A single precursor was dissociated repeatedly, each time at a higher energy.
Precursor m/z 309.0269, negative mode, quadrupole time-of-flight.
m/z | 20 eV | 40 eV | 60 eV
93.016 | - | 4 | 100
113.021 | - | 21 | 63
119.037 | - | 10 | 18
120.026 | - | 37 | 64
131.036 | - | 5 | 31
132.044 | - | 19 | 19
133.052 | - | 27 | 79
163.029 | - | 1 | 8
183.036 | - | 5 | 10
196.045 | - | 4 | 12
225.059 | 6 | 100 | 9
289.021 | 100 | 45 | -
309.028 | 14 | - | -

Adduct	[M-H]-
Formula	C12H8F2N4O2S
Smiles	O=S(=O)(Nc1ccc2nncn2c1)c1ccc(F)cc1F
